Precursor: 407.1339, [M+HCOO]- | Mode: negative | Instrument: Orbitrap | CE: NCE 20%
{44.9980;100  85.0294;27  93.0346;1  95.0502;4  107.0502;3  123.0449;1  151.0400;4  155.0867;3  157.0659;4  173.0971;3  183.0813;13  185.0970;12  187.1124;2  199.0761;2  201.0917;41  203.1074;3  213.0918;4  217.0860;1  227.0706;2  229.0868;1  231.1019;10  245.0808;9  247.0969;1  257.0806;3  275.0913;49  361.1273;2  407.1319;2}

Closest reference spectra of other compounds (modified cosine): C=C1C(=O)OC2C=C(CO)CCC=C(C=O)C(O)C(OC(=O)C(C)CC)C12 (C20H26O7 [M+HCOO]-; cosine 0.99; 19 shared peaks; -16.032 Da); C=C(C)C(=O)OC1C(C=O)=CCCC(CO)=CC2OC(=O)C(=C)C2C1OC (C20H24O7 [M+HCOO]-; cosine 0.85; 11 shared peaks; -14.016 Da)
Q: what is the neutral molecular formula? C19H22O7
Annotated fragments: 275.0913 C15H15O5-, 201.0917 C13H13O2-, 44.9980 CHO2-
Molecule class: Lipids and lipid-like molecules > Prenol lipids > Terpene lactones
What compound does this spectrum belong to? Deacetylorientalide
Elucidated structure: C=C(C)C(=O)OC1C(O)C(C=O)=CCCC(CO)=CC2OC(=O)C(=C)C21
